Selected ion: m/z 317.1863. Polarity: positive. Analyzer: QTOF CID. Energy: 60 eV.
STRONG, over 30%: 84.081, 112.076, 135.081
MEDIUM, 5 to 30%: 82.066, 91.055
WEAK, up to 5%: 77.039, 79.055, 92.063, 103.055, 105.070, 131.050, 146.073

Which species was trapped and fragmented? [M+H]+
Anyone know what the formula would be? C18H24N2O3
Any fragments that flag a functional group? 91.055 = benzyl/tropylium, 84.081 = tetrahydropyridinium (piperidine type)
Best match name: 6-(8-methoxy-2,3,4,5-tetrahydro-1H-1-benzazepine-1-carbonyl)-1-methylpiperidin-2-one
Top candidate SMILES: COc1ccc2c(c1)N(C(=O)C1CCCC(=O)N1C)CCCC2
